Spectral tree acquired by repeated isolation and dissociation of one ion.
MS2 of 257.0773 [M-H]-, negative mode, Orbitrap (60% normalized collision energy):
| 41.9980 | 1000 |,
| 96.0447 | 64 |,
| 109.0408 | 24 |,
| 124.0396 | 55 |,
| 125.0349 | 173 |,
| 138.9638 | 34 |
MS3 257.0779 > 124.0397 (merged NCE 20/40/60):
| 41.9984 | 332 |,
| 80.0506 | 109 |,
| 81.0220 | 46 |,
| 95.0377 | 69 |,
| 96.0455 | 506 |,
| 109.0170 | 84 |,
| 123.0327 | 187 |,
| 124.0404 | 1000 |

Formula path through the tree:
C10H13N2O6- -(C4H7NO4)-> C6H6NO2-
Q: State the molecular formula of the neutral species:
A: C10H14N2O6
Q: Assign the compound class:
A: Pyrimidine nucleosides
Q: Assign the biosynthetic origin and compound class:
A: Carbohydrates > Nucleosides
Q: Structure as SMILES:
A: C1(CO)OC(n2cc(C)c(=O)[nH]c2=O)C(O)C1O
Q: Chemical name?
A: 5-Methyluridine
Q: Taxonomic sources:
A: Ctenodiscus crispatus
